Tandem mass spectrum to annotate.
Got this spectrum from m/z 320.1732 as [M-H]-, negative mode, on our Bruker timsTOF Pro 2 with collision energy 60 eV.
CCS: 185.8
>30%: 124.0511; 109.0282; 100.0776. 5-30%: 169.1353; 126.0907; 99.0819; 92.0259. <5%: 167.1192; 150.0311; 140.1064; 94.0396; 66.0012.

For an [M-H]- ion, the uncharged species has mass 320.1732 + 1.0073 = 321.1805 Da.
Searched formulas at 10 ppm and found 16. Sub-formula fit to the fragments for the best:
C15H23N5O3 +1.2 ppm, 100%
C12H24FN5O4 -2.4 ppm, 96%
C10H24ClN9O +3.9 ppm, 97%
C9H24N9O2P +4.4 ppm, 99%
C13H22F3N5O +8.8 ppm, 100%
Tied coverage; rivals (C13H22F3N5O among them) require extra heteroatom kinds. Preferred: C15H23N5O3, +1.2 ppm, RDBE 7.
Fragment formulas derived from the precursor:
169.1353 C9H17N2O-, loss of C6H5N3O2
126.0907 C7H12NO-, loss of C8H10N4O2
124.0511 C5H6N3O-, loss of C10H16N2O2
100.0776 C5H10NO-, loss of C10H12N4O2
92.0259 C4H2N3-, loss of C11H20N2O3
These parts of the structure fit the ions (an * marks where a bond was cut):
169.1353 *N1CCN(C(=O)C(C)(C)C)CC1
124.0511 *Nc1ccnc(OC)n1
100.0776 *N(*)C(=O)C(C)(C)C
92.0259 *Nc1ccnc(*)n1
It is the C15H23N5O3 compound drawn as CC(C)(C)C(=O)N1CCN(C(=O)Nc2ccnc(OC)n2)CC1.
